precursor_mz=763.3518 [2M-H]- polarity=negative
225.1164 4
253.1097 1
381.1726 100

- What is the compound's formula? C24H22N4O
- Structure, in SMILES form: O=C(Nc1cccc(-c2nnc3n2CCCCC3)c1)c1ccc2ccccc2c1
- What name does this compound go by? N-(3-{5H,6H,7H,8H,9H-[1,2,4]triazolo[4,3-a]azepin-3-yl}phenyl)naphthalene-2-carboxamide
- Instrument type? Bruker timsTOF Pro 2
- Collision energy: 60 eV
- Collision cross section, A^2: 275.6
